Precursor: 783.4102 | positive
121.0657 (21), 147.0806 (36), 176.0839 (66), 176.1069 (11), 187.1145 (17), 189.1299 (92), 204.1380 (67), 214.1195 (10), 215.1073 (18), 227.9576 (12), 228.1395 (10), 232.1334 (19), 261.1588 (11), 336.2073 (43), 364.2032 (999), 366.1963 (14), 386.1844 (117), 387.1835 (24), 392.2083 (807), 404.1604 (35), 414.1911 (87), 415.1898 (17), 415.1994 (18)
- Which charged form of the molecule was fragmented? [2M+H]+
- So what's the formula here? C22H25N5O2
- Which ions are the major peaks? 392.2083 C22H26N5O2+, 204.1380 C13H18NO+, 147.0806 C10H11O+
- Elucidated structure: COc1cccc(C2CCN(C(=O)Cn3nnc(-c4ccccc4)n3)C2(C)C)c1
- Best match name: 1-[3-(3-methoxyphenyl)-2,2-dimethylpyrrolidin-1-yl]-2-(5-phenyl-2H-1,2,3,4-tetrazol-2-yl)ethan-1-one
- Instrument: Bruker timsTOF Pro 2
- CE: 20/40/60 eV combined
- CCS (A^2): 274.6
